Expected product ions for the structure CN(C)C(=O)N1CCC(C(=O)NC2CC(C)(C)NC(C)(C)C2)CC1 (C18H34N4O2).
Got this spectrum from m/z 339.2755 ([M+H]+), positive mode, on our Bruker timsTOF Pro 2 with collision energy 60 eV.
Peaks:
mz,intensity,formula
72.046,100,C3H6NO+
79.055,27,C6H7+
81.070,88,C6H9+
84.082,54,C5H10N+
92.050,8,C6H6N+
94.065,14,C6H8N+
95.086,22,C7H11+
110.061,63,C6H8NO+
112.076,54,C6H10NO+
123.117,35,C9H15+
155.118,9,C8H15N2O+
183.113,9,C9H15N2O2+
CCS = 181.9
